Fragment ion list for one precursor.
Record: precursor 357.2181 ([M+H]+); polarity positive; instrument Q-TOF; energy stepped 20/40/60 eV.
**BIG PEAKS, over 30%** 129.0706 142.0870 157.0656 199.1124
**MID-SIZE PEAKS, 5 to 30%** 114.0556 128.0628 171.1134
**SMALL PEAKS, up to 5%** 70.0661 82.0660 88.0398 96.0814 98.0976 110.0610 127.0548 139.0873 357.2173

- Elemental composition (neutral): C21H28N2O3
- Propose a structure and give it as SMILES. COC1CCN(C(=O)NCc2c(OC(C)C)ccc3ccccc23)CC1
- Library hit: 4-methoxy-N-{[2-(propan-2-yloxy)naphthalen-1-yl]methyl}piperidine-1-carboxamide
